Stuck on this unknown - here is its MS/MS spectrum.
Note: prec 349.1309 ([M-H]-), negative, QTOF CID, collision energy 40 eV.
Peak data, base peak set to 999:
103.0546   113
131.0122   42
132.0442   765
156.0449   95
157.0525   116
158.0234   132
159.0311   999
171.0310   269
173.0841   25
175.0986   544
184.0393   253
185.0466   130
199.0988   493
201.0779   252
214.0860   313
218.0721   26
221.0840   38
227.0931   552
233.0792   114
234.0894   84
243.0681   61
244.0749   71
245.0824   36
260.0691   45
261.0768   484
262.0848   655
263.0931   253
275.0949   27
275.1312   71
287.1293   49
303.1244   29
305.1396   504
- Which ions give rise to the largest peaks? 305.1396 C18H17N4O-, 261.0768 C15H9N4O-, 227.0931 C12H11N4O-, 199.0988 C11H11N4-, 175.0986 C9H11N4-, 171.0310 C8H3N4O-, 159.0311 C7H3N4O-, 132.0442 C8H6NO-
- what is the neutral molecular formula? C19H18N4O3
- Note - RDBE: 13
- Report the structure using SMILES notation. CC(C)n1ncc2cc(NC(=O)C3Cc4ccccc4C(=O)O3)cnc21
